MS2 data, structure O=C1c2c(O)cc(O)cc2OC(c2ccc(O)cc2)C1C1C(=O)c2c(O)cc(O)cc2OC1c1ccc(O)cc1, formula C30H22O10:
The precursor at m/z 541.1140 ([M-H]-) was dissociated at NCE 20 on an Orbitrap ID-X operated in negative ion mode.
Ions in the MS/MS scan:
125.0240(999) [C6H5O3-] 151.0034(218) [C7H3O4-] 309.0388(280) [C17H9O6-] 415.0800(458) [C24H15O7-] 541.1113(214) [C30H21O10-]
